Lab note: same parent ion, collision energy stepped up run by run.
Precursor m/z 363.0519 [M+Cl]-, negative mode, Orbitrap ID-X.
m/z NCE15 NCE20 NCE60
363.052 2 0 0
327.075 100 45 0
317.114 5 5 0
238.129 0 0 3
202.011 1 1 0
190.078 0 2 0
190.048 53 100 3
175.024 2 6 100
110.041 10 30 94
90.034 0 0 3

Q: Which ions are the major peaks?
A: 327.075 C15H11F4N2O2-, 110.041 C6H5FN-
Q: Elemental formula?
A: C15H12F4N2O2
Q: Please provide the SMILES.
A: COc1ccc(C(F)(F)F)cc1NC(=O)Nc1ccccc1F
